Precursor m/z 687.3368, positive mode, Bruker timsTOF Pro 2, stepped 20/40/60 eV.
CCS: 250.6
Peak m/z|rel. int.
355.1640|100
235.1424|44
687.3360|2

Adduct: [2M+Na]+
Neutral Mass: 332.1736
Formula: C18H24N2O4
Fragments: 355.1640 C18H24N2NaO4+, 235.1424 C11H20N2NaO2+
Smiles: CC1(C)CN(C(=O)C2CCCN2C(=O)c2ccccc2O)CCO1
